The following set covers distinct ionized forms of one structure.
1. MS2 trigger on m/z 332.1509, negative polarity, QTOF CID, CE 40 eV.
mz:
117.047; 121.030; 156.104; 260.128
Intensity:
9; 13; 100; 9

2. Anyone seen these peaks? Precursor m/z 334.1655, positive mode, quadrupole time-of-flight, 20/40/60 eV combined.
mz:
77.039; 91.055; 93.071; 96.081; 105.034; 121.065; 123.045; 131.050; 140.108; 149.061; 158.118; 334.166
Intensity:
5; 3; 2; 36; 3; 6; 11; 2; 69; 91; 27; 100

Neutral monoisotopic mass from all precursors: 333.1582 from 332.1509 as [M-H]-; 333.1582 from 334.1655 as [M+H]+.
Question: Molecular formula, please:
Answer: C18H23NO5
Question: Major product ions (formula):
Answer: from the [M+H]+ precursor, 158.118 C8H16NO2+; 149.061 C9H9O2+; 140.108 C8H14NO+; 123.045 C7H7O2+; 96.081 C6H10N+
Question: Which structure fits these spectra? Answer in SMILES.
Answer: O=C(O)CCC1CCCN(C(=O)Cc2ccc3c(c2)OCCO3)C1
